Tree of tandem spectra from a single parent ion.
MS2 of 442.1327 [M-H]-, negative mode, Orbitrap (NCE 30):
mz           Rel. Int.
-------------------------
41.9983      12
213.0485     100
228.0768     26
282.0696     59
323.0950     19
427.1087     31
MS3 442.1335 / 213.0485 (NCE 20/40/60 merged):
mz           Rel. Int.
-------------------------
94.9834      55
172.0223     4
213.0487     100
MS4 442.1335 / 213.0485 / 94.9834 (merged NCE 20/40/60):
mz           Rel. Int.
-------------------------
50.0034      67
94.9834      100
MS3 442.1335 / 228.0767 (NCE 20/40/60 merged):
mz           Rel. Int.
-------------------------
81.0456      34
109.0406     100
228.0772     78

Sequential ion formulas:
C24H20N5O2S-, minus C12H11N3O2 gives C12H9N2S-
C24H20N5O2S-, minus C12H10N2S gives C12H10N3O2-
Provide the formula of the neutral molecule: C24H21N5O2S
Structure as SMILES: Cc1nn(-c2ccccc2)c2sc(C(=O)Nc3c(C)n(C)n(-c4ccccc4)c3=O)cc12
